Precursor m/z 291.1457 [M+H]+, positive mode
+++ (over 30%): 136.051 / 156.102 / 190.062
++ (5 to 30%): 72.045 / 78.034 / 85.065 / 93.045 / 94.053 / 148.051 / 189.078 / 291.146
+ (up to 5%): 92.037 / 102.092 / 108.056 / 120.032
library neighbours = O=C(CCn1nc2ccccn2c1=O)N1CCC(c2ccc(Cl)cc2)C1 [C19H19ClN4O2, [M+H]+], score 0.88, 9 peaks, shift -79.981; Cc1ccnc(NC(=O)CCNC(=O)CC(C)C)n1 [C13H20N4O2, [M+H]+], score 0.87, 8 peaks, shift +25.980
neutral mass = 290.1379
formula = C14H18N4O3
fragments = 190.062 C9H8N3O2+, 156.102 C8H14NO2+, 136.051 C6H6N3O+
smiles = CC1(NC(=O)CCn2nc3ccccn3c2=O)CCOC1
instrument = Bruker timsTOF Pro 2
collision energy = stepped 20/40/60 eV
ccs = 166.7
